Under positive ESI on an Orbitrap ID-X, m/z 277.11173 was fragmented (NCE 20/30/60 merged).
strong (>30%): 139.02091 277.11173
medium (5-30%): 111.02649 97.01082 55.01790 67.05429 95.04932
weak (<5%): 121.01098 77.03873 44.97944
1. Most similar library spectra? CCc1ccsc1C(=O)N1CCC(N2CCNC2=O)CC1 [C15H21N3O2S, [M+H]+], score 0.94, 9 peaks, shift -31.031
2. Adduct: [M+H]+
3. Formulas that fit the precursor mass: C13H16N4OS (-0.1 ppm), C7H19Cl2FN6 (+4.4 ppm), C12H20O5S (+4.7 ppm); 13 CHNOPSFCl formulas within 5 ppm
4. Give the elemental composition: C13H16N4OS
5. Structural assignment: CCc1ccsc1C(=O)Nc1nnc(C)n1C1CC1
